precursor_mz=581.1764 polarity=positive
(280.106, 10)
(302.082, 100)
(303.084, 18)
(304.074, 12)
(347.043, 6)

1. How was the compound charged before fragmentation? [2M+Na]+
2. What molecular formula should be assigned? C14H17NO3S
3. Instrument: Bruker timsTOF Pro 2
4. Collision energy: 20 eV
5. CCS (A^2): 233.8
